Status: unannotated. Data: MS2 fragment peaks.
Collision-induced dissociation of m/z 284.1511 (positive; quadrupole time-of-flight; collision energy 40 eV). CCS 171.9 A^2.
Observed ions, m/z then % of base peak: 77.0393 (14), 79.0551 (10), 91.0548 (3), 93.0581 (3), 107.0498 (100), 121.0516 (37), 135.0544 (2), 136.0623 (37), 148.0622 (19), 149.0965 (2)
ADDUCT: [M+H]+
FORMULA: C15H17N5O
SMILES: CC(C)Oc1ccccc1CNc1ccc2nncn2n1
